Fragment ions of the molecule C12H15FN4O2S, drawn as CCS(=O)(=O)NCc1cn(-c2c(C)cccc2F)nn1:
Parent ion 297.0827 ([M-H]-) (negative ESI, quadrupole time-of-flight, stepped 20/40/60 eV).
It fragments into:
30-100% | 108.013 [C2H6NO2S-] 147.049 148.056
5-30% | 78.974 [HNO2S-] 79.981 [H2NO2S-] 128.050 155.061 [C10H7N2-] 175.067 176.066
0-5% | 93.002 [C2H5O2S-] 113.025 154.053 [C10H6N2-] 157.076 183.067 [C10H7N4-] 269.077
